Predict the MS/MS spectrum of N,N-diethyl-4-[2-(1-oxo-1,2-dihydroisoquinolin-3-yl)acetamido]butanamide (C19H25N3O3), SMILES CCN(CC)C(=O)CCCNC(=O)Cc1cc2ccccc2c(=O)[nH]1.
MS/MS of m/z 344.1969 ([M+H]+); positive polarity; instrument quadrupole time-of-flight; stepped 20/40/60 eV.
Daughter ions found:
<x>72.0451 74.0974 86.0608 100.0763 103.0550 115.0547 130.0658 131.0501 142.1233 158.0608 159.1498 185.1292 186.0558 271.1089 344.1983</x>
<RelativeIntensity>3 4 5 9 11 3 8 30 100 76 34 4 61 18 84</RelativeIntensity>
